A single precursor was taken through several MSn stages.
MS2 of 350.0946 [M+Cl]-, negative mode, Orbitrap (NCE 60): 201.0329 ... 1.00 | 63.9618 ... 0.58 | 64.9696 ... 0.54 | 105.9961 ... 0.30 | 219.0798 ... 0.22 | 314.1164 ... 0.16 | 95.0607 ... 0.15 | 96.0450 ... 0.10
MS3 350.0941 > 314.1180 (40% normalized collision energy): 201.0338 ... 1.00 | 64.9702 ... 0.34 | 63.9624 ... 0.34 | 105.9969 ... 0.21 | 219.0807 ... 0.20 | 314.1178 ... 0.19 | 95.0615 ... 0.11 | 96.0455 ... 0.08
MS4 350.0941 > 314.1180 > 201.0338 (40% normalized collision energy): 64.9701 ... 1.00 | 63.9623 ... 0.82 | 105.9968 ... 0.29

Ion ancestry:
C13H21ClN3O4S- -(ClH)-> C13H20N3O4S- -(C6H11NO)-> C7H9N2O3S-
1. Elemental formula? C13H21N3O4S
2. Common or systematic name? 3,5-Dimethyl-N-[1-(oxan-4-yl)azetidin-3-yl]-1,2-oxazole-4-sulfonamide
3. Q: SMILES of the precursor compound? Cc1noc(C)c1S(=O)(=O)NC1CN(C2CCOCC2)C1
